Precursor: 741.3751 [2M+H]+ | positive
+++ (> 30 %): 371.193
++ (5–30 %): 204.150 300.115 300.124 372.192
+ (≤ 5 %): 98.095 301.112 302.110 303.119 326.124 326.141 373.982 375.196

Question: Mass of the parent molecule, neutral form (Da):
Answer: 370.1827
Question: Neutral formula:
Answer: C20H26N4OS
Question: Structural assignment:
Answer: CCN1CCN(c2ccc(CNC(=O)c3ccc(SC)cc3)cn2)CC1
Question: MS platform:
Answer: Bruker timsTOF Pro 2
Question: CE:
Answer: 20/40/60 eV combined
